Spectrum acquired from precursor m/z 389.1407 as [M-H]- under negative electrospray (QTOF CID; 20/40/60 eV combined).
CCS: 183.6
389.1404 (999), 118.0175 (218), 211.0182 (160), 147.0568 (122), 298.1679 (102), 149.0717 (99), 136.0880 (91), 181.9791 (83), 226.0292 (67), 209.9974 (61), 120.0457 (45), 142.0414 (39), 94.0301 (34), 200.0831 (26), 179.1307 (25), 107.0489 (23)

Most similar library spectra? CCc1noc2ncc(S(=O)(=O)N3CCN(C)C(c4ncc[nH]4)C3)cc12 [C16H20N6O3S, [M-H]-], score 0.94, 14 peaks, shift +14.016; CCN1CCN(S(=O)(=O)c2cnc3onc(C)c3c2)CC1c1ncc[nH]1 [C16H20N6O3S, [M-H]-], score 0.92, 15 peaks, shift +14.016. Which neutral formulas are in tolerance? C14H31O8PS (+0.6 ppm), C17H22N6O3S (+1.5 ppm), C16H26N2O7S (+4.9 ppm); 131 CHNOPSFCl formulas within 10 ppm. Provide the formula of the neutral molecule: C17H22N6O3S. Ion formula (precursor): C17H21N6O3S-. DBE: 10. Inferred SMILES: CCc1noc2ncc(S(=O)(=O)N3CCN(CC)C(c4ncc[nH]4)C3)cc12.
